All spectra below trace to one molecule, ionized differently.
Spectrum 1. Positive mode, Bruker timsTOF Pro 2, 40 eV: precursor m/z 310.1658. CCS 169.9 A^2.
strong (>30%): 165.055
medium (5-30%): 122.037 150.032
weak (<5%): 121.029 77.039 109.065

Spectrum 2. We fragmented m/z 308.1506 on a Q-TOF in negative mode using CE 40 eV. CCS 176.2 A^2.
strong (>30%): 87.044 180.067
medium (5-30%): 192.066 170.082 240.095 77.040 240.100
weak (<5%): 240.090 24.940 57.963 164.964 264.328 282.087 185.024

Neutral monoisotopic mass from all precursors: 309.1585 from 310.1658 as [M+H]+; 309.1579 from 308.1506 as [M-H]-.
Which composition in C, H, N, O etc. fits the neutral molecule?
C16H23NO5
Product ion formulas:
from the [M-H]- precursor, 180.067 C9H10NO3-, 170.082 C8H12NO3-, 87.044 C4H7O2-, 77.040 C6H5-
Propose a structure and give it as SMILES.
COc1cccc(C(=O)NC(C)(C)C(C)(C)C(=O)O)c1OC
What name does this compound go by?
3-[(2,3-dimethoxyphenyl)formamido]-2,2,3-trimethylbutanoic acid
